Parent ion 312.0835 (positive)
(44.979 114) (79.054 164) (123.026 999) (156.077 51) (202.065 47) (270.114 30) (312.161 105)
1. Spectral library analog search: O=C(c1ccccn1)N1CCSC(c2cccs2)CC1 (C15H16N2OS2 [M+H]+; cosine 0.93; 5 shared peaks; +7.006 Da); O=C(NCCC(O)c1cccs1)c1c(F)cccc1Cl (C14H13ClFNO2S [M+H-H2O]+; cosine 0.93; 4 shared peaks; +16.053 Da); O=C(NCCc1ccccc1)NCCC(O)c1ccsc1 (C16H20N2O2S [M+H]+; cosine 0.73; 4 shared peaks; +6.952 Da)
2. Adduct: [M+H]+
3. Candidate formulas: C13H17N3O2S2 (0.0 ppm), C11H11F2N7S (-0.8 ppm), C9H14FN3O8 (-0.9 ppm), C8H18ClF3N3O2P (-4.8 ppm); 30 CHNOPSFCl formulas within 5 ppm
4. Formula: C13H17N3O2S2
5. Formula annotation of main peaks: 202.065 C7H12N3O2S+; 156.077 C6H10N3O2+; 123.026 C7H7S+; 44.979 CHS+
6. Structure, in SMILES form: c1(C2CCN(C(=O)N3CCNC3=O)CCS2)cccs1
7. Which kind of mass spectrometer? Orbitrap ID-X
8. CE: stepped or merged NCE 15/20/60
